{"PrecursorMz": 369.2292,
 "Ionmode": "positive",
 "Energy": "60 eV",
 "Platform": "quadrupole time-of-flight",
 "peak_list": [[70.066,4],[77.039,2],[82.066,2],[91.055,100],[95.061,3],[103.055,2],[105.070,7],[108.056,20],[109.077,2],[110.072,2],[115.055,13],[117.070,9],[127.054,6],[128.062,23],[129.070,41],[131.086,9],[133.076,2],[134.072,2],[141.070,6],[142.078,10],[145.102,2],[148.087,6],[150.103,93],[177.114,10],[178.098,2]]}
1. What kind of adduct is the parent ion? [M+H]+
2. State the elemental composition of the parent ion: C21H29N4O2+
3. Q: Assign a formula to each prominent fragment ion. 150.103 C8H12N3+, 129.070 C10H9+, 91.055 C7H7+
4. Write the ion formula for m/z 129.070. C10H9+
5. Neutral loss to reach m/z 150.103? C13H17NO2
6. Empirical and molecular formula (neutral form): C21H28N4O2
7. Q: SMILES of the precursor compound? c1nn(C)cc1N1CCCC(NCC2(c3ccccc3)CCOCC2)C1=O
8. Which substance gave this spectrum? 1-(1-methyl-1H-pyrazol-4-yl)-3-{[(4-phenyloxan-4-yl)methyl]amino}piperidin-2-one
